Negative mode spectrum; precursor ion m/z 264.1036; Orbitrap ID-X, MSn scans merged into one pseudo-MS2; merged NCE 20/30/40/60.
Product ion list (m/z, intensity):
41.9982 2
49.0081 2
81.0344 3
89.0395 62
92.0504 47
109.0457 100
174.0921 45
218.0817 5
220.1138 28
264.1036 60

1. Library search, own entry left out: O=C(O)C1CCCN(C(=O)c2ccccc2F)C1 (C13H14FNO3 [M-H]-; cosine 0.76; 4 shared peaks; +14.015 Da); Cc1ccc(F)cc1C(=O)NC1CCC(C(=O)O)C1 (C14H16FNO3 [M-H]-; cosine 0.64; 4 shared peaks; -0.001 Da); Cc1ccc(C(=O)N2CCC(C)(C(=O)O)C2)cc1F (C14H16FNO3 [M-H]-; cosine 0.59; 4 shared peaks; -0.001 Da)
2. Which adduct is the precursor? [M-H]-
3. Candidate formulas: C12H18F3NS (-1.2 ppm), C14H16FNO3 (-2.1 ppm), C7H13F2N7O2 (+3.8 ppm), C9H19N3O4S (+4.7 ppm); 11 CHNOPSFCl formulas within 5 ppm
4. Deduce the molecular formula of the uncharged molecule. C14H16FNO3
5. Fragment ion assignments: 220.1138 C13H15FNO-, 218.0817 C12H12NO3-, 174.0921 C11H12NO-, 109.0457 C7H6F-, 92.0504 C6H6N-, 89.0395 C7H5-
6. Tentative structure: Cc1ccc(C(=O)N2CCC(C)(C(=O)O)C2)c(F)c1
